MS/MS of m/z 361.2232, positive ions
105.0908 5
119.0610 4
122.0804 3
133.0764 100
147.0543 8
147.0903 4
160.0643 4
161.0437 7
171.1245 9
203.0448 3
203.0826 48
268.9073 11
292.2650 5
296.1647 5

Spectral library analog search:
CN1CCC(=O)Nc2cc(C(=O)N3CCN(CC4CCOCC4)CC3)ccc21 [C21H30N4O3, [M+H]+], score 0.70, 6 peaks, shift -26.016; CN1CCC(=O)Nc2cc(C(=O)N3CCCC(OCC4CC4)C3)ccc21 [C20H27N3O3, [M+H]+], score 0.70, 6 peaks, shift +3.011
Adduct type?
[M+H]+
What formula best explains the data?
C19H28N4O3
Ion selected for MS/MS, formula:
C19H29N4O3+
Structure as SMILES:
N1(C)CCC(=O)Nc2cc(C(=O)N3CCN(CC(O)CC)CC3)ccc21
Instrument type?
Bruker timsTOF Pro 2
Which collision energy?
60 eV
CCS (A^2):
267.4
